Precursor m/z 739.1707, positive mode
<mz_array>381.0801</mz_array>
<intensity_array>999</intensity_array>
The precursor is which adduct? [2M+Na]+. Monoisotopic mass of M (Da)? 358.0911. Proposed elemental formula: C14H16F2N4O3S. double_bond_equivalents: 8. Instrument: Bruker timsTOF Pro 2. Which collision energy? 20/40/60 eV combined. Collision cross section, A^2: 251.6.
